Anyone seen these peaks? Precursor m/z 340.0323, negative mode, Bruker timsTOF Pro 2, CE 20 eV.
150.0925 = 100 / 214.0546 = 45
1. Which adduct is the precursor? [M-H]-
2. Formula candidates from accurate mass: C14H15NO5S2 (+1.2 ppm), C12H12N3O7P (-5.0 ppm), C13H16N3O2PS2 (-7.6 ppm); 105 CHNOPSFCl formulas within 10 ppm
3. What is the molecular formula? C14H15NO5S2
4. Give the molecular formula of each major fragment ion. 214.0546 C9H12NO3S-; 150.0925 C9H12NO-
5. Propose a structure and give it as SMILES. CC(O)CN(c1ccccc1)S(=O)(=O)c1cc(C(=O)O)cs1
6. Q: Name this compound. 5-[(2-hydroxypropyl)(phenyl)sulfamoyl]thiophene-3-carboxylic acid
